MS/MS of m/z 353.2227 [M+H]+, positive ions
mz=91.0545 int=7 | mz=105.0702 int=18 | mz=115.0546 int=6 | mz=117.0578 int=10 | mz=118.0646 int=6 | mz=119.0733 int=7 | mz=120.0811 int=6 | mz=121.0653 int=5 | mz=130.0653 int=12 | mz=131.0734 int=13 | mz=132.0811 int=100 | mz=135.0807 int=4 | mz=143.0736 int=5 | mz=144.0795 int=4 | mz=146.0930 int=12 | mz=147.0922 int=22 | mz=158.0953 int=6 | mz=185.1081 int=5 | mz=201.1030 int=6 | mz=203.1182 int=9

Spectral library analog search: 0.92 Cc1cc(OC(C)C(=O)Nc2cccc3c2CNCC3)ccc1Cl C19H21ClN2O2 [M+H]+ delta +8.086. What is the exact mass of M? 352.2151. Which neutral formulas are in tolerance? C22H28N2O2 (+1.0 ppm), C16H34Cl2N4 (-1.8 ppm), C14H32N4O4S (+2.8 ppm); 31 CHNOPSFCl formulas within 10 ppm. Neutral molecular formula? C22H28N2O2. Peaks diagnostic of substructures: 91.0545 = benzyl/tropylium. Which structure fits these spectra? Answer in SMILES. Cc1ccc(C(C)C)c(OC(C)C(=O)Nc2cccc3c2CNCC3)c1. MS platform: Bruker timsTOF Pro 2. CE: 60 eV. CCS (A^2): 192.5.
